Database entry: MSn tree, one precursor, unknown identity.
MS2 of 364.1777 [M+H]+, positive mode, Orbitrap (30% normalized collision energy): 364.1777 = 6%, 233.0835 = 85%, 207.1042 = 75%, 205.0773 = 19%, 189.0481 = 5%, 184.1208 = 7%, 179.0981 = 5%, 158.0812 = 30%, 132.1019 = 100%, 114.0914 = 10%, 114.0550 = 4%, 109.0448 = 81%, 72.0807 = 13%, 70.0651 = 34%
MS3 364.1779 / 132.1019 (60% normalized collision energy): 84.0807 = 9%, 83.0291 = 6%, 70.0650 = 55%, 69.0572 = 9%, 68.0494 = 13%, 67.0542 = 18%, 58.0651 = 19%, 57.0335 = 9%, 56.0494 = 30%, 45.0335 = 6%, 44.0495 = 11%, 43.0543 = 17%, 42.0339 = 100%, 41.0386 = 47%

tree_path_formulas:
C17H23FN5O3+, minus C11H9FN4O gives C6H14NO2+
- Based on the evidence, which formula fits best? C17H22FN5O3
- Structure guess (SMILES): Cc1c(NC(=O)N2CC(C)OC(CO)C2)nnn1Cc1cccc(F)c1
